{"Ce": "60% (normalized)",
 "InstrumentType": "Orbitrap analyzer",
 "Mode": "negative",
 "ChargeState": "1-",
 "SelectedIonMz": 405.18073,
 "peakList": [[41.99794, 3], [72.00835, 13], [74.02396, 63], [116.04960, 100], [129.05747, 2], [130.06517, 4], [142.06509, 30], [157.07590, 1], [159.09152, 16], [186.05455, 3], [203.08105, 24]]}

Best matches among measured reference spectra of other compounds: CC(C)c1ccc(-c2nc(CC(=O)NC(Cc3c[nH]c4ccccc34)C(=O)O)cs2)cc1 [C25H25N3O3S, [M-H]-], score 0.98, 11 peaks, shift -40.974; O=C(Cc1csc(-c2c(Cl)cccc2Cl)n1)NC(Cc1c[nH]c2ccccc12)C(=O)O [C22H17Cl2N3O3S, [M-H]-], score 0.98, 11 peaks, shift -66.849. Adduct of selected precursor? [M-H]-. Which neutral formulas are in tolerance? C19H35ClN2OS2 (+0.2 ppm), C24H26N2O4 (-3.1 ppm), C16H28ClFN6O3 (-3.8 ppm); 57 CHNOPSFCl formulas within 5 ppm. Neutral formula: C24H26N2O4. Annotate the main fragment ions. 142.06509 C10H8N-; 116.04960 C8H6N-; 74.02396 C2H4NO2-. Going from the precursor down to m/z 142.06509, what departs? C14H17NO4. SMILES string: CC1(C)CCc2cc(CC(=O)NC(Cc3c[nH]c4ccccc34)C(=O)O)ccc2O1.
